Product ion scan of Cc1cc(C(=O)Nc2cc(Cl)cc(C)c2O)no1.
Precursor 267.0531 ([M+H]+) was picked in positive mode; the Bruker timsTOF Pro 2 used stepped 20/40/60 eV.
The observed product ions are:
strong (>30%): 110.0240 249.0433
medium (5-30%): 156.0219 184.0167 267.0537
weak (<5%): 93.0576 128.0267
CCS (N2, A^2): 156.0
